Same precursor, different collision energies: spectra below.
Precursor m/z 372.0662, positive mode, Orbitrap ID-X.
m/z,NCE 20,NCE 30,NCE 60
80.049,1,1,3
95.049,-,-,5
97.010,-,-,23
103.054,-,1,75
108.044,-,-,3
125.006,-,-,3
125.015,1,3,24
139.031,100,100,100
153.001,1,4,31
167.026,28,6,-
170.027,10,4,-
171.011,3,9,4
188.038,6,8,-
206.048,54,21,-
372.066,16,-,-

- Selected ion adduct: [M+H]+
- Which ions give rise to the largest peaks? 206.048 C7H12NO4S+, 170.027 C7H8NO2S+, 167.026 C9H8ClO+, 153.001 C7H5O2S+, 139.031 C8H8Cl+, 125.015 C7H6Cl+, 103.054 C8H7+, 97.010 C5H5S+
- Chemical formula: C16H18ClNO5S
- Give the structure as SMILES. O=C(O)C1CCS(=O)(=O)C12CN(C(=O)CCc1ccccc1Cl)C2
- Which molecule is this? 2-[3-(2-chlorophenyl)propanoyl]-5,5-dioxo-5lambda6-thia-2-azaspiro[3.4]octane-8-carboxylic acid
